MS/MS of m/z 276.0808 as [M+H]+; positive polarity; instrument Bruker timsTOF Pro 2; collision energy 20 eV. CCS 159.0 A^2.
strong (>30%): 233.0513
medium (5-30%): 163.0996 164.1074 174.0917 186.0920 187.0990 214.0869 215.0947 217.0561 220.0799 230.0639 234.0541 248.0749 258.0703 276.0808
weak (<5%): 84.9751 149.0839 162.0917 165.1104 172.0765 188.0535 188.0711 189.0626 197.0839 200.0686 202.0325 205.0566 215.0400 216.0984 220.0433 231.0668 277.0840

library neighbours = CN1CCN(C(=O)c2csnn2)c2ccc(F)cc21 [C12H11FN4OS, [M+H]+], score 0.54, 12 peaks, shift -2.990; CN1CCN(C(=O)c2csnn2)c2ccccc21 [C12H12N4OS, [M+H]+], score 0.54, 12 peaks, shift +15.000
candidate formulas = C8H16F2NO5P (+0.4 ppm), C13H10F5N (+0.7 ppm), C13H13N3O2S (+2.5 ppm); 34 CHNOPSFCl formulas within 10 ppm
formula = C13H13N3O2S
fragments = 258.0703 C13H12N3OS+; 174.0917 C11H12NO+; 164.1074 C10H14NO+; 163.0996 C10H13NO+; 162.0917 C10H12NO+
groups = amide; methoxy; benzene ring
smiles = COc1ccc2c(c1NC(=O)c1csnn1)CCC2
